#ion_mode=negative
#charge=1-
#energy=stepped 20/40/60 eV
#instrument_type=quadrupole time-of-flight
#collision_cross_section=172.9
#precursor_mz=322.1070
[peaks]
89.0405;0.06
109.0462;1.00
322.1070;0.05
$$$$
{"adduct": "[M-H]-", "formula": "C17H16F3NO2", "smiles": "CC(NC(=O)Cc1cccc(F)c1)c1cccc(OC(F)F)c1"}
